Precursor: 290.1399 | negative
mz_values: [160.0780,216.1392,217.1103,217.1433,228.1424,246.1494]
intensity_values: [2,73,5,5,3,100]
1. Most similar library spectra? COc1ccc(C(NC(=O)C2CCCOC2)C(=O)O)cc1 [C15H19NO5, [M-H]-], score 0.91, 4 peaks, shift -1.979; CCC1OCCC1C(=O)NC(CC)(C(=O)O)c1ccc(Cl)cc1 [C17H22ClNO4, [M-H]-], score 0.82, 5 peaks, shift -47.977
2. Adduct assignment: [M-H]-
3. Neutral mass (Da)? 291.1471
4. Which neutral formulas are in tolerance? C16H21NO4 (+0.4 ppm), C17H17N5 (-4.2 ppm), C9H18FN7O3 (+5.7 ppm), C14H26FNS2 (-6.5 ppm); 17 CHNOPSFCl formulas within 10 ppm
5. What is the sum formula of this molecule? C16H21NO4
6. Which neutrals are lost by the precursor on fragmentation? CO2 (carbon dioxide) to 246.1494
7. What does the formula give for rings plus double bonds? 7
8. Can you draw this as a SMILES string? CCC(NC(=O)C1CCCOC1)(C(=O)O)c1ccccc1
9. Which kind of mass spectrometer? Bruker timsTOF Pro 2
10. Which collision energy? stepped 20/40/60 eV
11. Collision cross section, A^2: 246.0
